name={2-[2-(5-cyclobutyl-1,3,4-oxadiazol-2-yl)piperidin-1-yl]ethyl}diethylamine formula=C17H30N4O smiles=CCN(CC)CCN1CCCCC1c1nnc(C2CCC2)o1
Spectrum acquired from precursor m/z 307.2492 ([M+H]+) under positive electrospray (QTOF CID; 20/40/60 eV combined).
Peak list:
# Tall, over 30%
100.112 [C6H14N+],183.186 [C11H23N2+],307.250 [C17H31N4O+]
# Medium, 5 to 30%
72.081 [C4H10N+],112.113 [C7H14N+],234.161 [C13H20N3O+]
# Short, up to 5%
86.097 [C5H12N+],110.097 [C7H12N+],153.103 [C8H13N2O+]
Collision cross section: 176.1
